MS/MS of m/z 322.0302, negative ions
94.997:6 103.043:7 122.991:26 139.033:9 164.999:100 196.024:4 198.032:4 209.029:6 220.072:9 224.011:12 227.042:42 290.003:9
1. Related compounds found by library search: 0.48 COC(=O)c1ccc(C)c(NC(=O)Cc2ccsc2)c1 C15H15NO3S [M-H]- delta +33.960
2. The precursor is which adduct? [M-H]-
3. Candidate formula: C15H14ClNO3S
4. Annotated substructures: ester; amide; methoxy; benzene ring; thiophene; aryl chloride
5. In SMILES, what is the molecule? COC(=O)c1ccc(Cl)c(NC(=O)Cc2ccsc2)c1C
6. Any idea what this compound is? methyl 4-chloro-2-methyl-3-[2-(thiophen-3-yl)acetamido]benzoate
7. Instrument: Bruker timsTOF Pro 2
8. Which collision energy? 40 eV
9. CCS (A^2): 174.9
